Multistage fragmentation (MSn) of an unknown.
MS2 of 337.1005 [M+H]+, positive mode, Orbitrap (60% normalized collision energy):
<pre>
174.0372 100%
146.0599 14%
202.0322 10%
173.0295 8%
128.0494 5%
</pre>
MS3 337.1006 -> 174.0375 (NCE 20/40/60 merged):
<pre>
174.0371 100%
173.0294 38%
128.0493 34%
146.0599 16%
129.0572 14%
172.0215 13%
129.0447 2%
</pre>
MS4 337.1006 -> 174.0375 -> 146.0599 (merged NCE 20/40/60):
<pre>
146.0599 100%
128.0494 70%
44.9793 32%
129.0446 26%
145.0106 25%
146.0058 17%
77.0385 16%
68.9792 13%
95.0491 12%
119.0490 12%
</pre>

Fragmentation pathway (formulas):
C19H17N2O2S+ -(C9H9NO2)-> C10H8NS+
{"formula": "C19H16N2O2S", "smiles": "CC(=O)c1ccc(NC(=O)CSc2nccc3ccccc23)cc1"}
